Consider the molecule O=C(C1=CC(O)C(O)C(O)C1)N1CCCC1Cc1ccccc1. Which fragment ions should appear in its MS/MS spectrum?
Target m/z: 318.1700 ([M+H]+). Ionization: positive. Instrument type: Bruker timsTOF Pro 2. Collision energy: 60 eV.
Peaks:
# Mass,Intensity,annotation
83.0493,0.08,C5H7O+
91.0546,1.00,C7H7+
93.0337,0.14,C6H5O+
115.0544,0.20,C9H7+
117.0702,0.24,C9H9+
121.0287,0.08,C7H5O2+
128.0625,0.08,C10H8+
160.1125,0.06,C11H14N+
